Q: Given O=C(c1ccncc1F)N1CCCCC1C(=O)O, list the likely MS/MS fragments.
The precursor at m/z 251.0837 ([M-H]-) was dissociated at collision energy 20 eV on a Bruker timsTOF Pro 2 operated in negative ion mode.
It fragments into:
strong (>30%): 96.025 187.088
medium (5-30%): 159.093 251.083
weak (<5%): 76.019 158.049 185.072
